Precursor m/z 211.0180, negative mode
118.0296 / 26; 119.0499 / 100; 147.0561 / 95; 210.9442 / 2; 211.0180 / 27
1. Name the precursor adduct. [M-H]-
2. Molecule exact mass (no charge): 212.0256
3. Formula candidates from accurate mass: C7H10ClFO4 (+0.5 ppm), C8H8N2O3S (-1.4 ppm), C6H10FO5P (+1.4 ppm), C11H4F4 (+1.7 ppm), C6H2F2N6O (-2.5 ppm); 8 CHNOPSFCl formulas within 5 ppm
4. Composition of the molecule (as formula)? C8H8N2O3S
5. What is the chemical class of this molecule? Organoheterocyclic compounds / Benzisoxazoles
6. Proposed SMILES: NS(=O)(=O)Cc1noc2ccccc12
7. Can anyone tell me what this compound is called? zonisamide
8. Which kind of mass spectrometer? Orbitrap ID-X
9. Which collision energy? NCE 15%
